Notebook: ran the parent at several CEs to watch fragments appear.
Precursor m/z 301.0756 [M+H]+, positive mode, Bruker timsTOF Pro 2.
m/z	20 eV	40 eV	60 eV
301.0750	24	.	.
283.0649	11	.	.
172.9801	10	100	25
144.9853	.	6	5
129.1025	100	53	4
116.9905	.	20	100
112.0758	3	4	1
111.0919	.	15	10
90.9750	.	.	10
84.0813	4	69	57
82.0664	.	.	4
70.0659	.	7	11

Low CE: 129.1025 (C6H13N2O+) most intense. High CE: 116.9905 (C5H3ClF+) most intense.
- Identify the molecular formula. C13H14ClFN2O3
- SMILES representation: CN1CCCC(NC(=O)c2cc(F)cc(Cl)c2O)C1=O
